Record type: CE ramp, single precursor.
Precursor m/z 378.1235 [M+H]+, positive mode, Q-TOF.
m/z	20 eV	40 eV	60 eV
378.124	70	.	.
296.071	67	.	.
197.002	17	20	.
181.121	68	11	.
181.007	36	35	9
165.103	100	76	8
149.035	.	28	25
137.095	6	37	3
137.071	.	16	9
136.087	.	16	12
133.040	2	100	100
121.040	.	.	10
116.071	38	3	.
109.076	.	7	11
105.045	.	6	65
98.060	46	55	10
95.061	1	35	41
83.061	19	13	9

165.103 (C9H13N2O+) is most intense at low collision energy but is overtaken by 133.040 (C7H5N2O+) at high collision energy.
1. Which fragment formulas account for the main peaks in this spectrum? 296.071 C12H14N3O4S+, 197.002 C7H5N2O3S+, 181.007 C7H5N2O2S+, 165.103 C9H13N2O+, 137.071 C7H9N2O+, 136.087 C7H10N3+, 133.040 C7H5N2O+, 121.040 C6H5N2O+
2. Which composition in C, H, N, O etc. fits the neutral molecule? C16H19N5O4S
3. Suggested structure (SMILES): c1(C2OCCCC2NS(=O)(=O)c2ccc3[nH]c(=O)[nH]c3c2)cnn(C)c1
4. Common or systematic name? N-[(2R,3S)-2-(1-methyl-1H-pyrazol-4-yl)oxan-3-yl]-2-oxo-2,3-dihydro-1H-1,3-benzodiazole-5-sulfonamide
